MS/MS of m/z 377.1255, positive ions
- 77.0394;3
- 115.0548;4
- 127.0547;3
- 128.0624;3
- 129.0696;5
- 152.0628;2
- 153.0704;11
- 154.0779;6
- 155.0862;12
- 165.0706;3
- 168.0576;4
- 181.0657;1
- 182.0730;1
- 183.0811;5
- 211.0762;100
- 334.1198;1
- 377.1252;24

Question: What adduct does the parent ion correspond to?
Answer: [M+H]+
Question: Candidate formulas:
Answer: C16H25Cl2F3O2 (-0.4 ppm), C20H16N4O4 (+2.8 ppm), C13H26Cl2N2O6 (+3.8 ppm); 132 CHNOPSFCl formulas within 10 ppm
Question: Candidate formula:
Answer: C20H16N4O4
Question: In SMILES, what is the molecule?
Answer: Cc1cc(Oc2ccccc2)ccc1-c1nc(-c2cn(C)c(=O)[nH]c2=O)no1
Question: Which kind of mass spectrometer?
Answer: Bruker timsTOF Pro 2
Question: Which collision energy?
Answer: 20/40/60 eV combined
Question: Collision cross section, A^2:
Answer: 192.1
